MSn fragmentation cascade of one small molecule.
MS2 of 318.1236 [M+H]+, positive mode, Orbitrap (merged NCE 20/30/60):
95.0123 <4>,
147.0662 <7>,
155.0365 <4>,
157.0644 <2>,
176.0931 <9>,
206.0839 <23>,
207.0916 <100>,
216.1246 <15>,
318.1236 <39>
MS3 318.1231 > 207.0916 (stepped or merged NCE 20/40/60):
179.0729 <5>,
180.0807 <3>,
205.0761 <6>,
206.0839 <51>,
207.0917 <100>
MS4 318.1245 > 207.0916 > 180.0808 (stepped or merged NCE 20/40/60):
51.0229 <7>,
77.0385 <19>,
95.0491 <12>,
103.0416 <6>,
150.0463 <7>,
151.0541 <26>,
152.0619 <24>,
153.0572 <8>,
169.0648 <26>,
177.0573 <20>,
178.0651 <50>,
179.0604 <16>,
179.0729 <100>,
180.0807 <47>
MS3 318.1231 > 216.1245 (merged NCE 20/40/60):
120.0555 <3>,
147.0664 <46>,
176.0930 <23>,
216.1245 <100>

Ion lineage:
C19H16N3O2+ -(C5H5NO2)-> C14H11N2+ -(CHN)-> C13H10N+
Formula	C19H15N3O2
Smiles	O=C(NC(c1ccccc1)c1nc2ccccc2[nH]1)c1ccco1
